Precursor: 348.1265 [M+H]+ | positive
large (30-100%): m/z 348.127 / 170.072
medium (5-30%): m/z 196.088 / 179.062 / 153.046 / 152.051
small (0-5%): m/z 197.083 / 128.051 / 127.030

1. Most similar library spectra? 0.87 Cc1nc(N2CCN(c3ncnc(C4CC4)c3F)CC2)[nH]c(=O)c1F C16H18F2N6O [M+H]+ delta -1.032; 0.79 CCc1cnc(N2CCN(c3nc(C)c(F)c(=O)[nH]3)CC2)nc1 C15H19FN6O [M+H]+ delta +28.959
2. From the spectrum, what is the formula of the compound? C16H15F2N5O2
3. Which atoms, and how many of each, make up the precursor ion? C16H16F2N5O2+
4. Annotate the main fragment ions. 197.083 C8H10FN4O+; 196.088 C9H11FN3O+; 179.062 C9H8FN2O+; 170.072 C7H9FN3O+; 153.046 C7H6FN2O+; 127.030 C5H4FN2O+
5. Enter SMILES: Cc1nc(N2CCN(c3nc4ccc(F)cc4o3)CC2)[nH]c(=O)c1F
6. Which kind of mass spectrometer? Orbitrap ID-X
7. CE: merged NCE 20/45/60
